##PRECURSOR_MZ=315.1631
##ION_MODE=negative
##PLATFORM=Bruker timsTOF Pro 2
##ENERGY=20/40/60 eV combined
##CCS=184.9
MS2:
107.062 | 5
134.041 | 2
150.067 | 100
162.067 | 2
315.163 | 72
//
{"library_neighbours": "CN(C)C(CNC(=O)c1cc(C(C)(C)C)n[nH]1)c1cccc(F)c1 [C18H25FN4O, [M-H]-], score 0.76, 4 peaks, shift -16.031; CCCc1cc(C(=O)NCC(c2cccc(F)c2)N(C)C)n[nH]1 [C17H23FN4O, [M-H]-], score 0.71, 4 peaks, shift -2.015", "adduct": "[M-H]-", "neutral_mass": "316.1699", "candidate_formulas": "C17H21FN4O (+1.4 ppm), C9H25FN6O3S (+3.4 ppm), C12H21F5N4 (+5.5 ppm), C17H24N4S (-5.7 ppm), C12H24N6O2S (+7.1 ppm); 26 CHNOPSFCl formulas within 10 ppm", "formula": "C17H21FN4O", "smiles": "CN(C)C(CNC(=O)c1cc(C2CC2)[nH]n1)c1cccc(F)c1"}
